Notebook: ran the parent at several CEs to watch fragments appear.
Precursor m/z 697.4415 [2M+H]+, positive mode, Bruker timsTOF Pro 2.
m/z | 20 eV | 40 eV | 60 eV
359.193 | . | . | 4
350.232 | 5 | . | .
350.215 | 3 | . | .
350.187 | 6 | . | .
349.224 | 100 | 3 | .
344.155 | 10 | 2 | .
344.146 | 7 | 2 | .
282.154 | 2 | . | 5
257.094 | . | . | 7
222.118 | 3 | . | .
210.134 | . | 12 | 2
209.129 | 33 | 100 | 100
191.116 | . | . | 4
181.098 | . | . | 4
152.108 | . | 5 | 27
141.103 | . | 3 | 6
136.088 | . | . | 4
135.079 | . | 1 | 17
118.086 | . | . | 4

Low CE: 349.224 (C18H29N4O3+) most intense. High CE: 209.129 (C11H17N2O2+) most intense.
1. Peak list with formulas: 349.224 C18H29N4O3+, 209.129 C11H17N2O2+, 152.108 C9H14NO+, 135.079 C9H11O+
2. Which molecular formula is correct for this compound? C18H28N4O3
3. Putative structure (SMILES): C1CC(N)CCC1NC(=O)NCC(=O)NCCc1ccccc1OC
